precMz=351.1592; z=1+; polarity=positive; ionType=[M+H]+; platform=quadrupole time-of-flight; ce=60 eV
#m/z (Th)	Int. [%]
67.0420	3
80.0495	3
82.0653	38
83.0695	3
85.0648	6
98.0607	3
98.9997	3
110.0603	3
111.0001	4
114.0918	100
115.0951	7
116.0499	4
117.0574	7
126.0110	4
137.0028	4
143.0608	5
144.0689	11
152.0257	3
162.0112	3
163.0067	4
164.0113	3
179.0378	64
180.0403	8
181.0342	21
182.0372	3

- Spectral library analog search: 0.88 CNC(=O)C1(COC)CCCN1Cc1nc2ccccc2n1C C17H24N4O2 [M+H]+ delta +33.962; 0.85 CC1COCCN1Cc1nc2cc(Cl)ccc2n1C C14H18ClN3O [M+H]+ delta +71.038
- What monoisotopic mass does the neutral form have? 350.1510
- Candidate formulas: C16H28Cl2N2O2 (-2.5 ppm), C17H23ClN4O2 (+2.8 ppm), C12H23FN6O3S (-4.9 ppm), C15H27O7P (+7.1 ppm), C12H25F3N2O4S (+9.2 ppm); 67 CHNOPSFCl formulas within 10 ppm
- Give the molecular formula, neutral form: C17H23ClN4O2
- In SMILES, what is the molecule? CNC(=O)C1(COC)CCCN1Cc1nc2ccc(Cl)cc2n1C
- What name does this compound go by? 1-[(6-chloro-1-methyl-1H-1,3-benzodiazol-2-yl)methyl]-2-(methoxymethyl)-N-methylpyrrolidine-2-carboxamide
